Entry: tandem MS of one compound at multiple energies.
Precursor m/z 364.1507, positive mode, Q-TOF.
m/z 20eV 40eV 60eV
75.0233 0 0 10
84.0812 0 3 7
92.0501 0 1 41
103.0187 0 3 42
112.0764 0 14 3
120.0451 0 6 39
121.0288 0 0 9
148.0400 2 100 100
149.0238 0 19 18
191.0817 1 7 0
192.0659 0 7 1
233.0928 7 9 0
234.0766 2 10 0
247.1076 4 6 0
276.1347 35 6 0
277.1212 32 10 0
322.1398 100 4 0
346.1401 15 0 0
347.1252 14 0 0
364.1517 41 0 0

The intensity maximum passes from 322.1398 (C15H20N3O5+) at low energy to 148.0400 (C8H6NO2+) at high energy.
Adduct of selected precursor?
[M+H]+
Fragmentation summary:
347.1252 C17H19N2O6+; 346.1401 C17H20N3O5+; 322.1398 C15H20N3O5+; 277.1212 C14H17N2O4+; 276.1347 C14H18N3O3+; 148.0400 C8H6NO2+; 120.0451 C7H6NO+; 112.0764 C6H10NO+
Deduce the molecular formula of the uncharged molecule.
C17H21N3O6
Proposed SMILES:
CC(=O)N(CC(=O)O)CC1CN(C(=O)c2cccc(C(N)=O)c2)CCO1
